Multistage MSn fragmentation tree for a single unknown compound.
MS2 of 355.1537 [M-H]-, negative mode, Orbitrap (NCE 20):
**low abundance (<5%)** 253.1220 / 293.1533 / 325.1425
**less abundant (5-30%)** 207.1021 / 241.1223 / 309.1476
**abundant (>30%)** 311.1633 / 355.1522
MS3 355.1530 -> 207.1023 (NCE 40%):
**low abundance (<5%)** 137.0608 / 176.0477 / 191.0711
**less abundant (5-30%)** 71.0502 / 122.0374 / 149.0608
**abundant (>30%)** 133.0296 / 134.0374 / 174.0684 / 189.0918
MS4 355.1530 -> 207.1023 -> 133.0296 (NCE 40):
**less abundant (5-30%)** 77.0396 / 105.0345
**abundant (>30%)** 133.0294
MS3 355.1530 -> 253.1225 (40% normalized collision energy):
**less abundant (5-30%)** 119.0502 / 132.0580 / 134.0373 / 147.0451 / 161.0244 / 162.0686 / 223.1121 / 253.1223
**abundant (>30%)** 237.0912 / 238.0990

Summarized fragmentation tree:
C21H23O5- -(C9H8O2)-> C12H15O3- -(C4H10O)-> C8H5O2-
C21H23O5- -(C4H6O3)-> C17H17O2-
1. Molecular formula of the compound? C21H24O5
2. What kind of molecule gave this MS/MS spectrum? Phenylpropanoids and polyketides / Stilbenes
3. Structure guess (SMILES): C(=O)(O)c1c(CCc2ccccc2)cc(OC)c2c1OC(C(C)(C)O)C2
